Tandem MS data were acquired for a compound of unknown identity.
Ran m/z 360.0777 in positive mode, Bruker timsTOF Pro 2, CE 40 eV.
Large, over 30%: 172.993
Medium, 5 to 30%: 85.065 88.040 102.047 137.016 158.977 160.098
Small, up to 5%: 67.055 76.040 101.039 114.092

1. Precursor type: [M+H]+
2. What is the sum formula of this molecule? C16H19Cl2NO4
3. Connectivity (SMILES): O=C(O)CN(C(=O)CCc1cccc(Cl)c1Cl)C1CCOCC1
